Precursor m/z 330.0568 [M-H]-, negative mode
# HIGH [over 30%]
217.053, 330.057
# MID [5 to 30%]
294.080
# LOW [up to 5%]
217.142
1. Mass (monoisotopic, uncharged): 331.0636
2. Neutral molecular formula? C15H11ClFN5O
3. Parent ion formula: C15H10ClFN5O-
4. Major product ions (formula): 294.080 C15H9FN5O-, 217.053 C10H6FN4O-
5. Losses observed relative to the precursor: ClH (hydrogen chloride) to 294.080
6. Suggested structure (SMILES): O=C(Nc1n[nH]c(Cc2cccc(F)c2)n1)c1ccncc1Cl
7. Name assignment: 3-chloro-N-{5-[(3-fluorophenyl)methyl]-1H-1,2,4-triazol-3-yl}pyridine-4-carboxamide
8. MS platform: Bruker timsTOF Pro 2
9. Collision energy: 20 eV
10. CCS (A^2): 178.4
